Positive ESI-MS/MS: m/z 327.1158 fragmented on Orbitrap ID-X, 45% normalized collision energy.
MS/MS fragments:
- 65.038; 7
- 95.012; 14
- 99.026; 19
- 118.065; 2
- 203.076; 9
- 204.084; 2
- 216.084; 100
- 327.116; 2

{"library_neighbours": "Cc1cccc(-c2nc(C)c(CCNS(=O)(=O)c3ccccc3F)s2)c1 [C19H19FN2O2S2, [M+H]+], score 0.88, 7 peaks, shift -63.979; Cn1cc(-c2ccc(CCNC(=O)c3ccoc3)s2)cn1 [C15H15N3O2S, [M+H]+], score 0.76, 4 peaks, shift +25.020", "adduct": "[M+H]+", "neutral_mass": "326.1089", "formula": "C18H18N2O2S", "smiles": "c1(-c2nc(C)c(CCNC(=O)c3ccco3)s2)cccc(C)c1"}
